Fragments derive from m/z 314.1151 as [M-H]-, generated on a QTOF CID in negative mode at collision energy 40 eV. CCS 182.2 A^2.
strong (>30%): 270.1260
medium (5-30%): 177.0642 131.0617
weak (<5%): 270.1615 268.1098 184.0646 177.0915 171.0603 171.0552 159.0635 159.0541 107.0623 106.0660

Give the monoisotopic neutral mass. 315.1219
Elemental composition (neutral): C16H17N3O4
Composition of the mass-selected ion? C16H16N3O4-
Main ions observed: 270.1260 C15H16N3O2-, 268.1098 C15H14N3O2-, 131.0617 C8H7N2-
Moieties: carboxylic acid, amide, pyridine, piperidine, pyrimidine
Structural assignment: Cc1ccn2c(=O)c(C(=O)N3CCCCC3C(=O)O)cnc2c1
